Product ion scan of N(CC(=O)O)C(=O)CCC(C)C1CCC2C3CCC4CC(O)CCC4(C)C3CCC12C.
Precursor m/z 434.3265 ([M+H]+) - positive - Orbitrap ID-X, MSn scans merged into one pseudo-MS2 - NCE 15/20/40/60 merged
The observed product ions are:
**large (30-100%)** 416.3156 [C26H42NO3+]
**medium (5-30%)** 341.2834 [C24H37O+]	76.0388 [C2H6NO2+]	81.0695 [C6H9+]	323.2732 [C24H35+]	95.0851 [C7H11+]	107.0851 [C8H11+]	93.0695 [C7H9+]
